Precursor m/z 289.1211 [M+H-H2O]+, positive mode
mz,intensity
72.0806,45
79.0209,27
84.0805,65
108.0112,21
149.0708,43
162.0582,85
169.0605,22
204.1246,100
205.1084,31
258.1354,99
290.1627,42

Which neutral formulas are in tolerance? C12H22N2O5S (-1.8 ppm), C18H20F2S (-3.2 ppm), C20H18O3 (-3.9 ppm); 22 CHNOPSFCl formulas within 5 ppm. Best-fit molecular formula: C12H22N2O5S. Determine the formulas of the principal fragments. 162.0582 C6H12NO2S+; 149.0708 C8H9N2O+; 108.0112 C2H6NO2S+; 84.0805 C5H10N+; 72.0806 C4H10N+. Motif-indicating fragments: 84.0805 = tetrahydropyridinium (piperidine type). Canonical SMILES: C1CN(S(C)(=O)=O)CCC1C(=O)N(CCC)CC(=O)O. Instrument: Orbitrap ID-X. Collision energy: 45% (normalized).
